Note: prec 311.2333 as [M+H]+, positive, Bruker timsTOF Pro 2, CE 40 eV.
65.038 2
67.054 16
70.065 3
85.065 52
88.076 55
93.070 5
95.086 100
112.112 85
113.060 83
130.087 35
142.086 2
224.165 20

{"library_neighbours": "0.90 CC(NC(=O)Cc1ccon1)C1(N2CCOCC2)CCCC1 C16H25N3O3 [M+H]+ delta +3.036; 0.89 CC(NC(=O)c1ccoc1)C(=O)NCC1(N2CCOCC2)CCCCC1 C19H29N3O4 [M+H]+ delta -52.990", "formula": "C17H30N2O3", "groups": "amide; tertiary amine; morpholine", "smiles": "O=C(NCC1(N2CCOCC2)CCCCC1)C1CCCOC1"}
